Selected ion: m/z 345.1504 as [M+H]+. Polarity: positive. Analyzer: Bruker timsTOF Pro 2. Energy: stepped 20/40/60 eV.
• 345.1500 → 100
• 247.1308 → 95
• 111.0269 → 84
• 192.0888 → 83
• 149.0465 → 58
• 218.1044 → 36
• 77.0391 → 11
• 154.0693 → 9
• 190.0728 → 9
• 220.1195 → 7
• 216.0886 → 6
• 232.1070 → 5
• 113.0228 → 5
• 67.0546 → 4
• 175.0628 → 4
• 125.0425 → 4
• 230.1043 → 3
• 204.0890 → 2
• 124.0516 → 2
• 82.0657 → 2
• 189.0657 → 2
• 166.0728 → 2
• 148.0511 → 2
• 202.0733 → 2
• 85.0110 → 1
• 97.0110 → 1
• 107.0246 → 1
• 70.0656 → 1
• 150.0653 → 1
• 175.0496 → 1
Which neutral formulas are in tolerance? C13H21FN6O2S (+0.1 ppm), C12H23ClF2N4O3 (+1.3 ppm), C16H20N6OS (+3.5 ppm), C10H25N4O7P (-8.6 ppm), C10H25FN6O2S2 (-9.6 ppm); 68 CHNOPSFCl formulas within 10 ppm. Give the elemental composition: C16H20N6OS. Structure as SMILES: Cn1ncc2c(=O)[nH]c(N3CCN(CCc4cccs4)CC3)nc21.
